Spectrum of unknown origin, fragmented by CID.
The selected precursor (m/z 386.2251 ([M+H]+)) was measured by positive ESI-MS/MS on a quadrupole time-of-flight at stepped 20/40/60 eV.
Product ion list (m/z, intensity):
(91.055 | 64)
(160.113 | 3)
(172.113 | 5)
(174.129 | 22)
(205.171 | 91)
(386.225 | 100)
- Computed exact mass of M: 385.2166
- What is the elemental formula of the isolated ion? C22H29FN3O2+
- Which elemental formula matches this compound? C22H28FN3O2
- double_bond_equivalents: 10
- Structural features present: alcohol, tertiary amine, urea, benzene ring, pyrrolidine, aryl fluoride
- Write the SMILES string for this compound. CN(CC1CCN(Cc2ccccc2)C1)C(=O)NCc1ccc(CO)c(F)c1
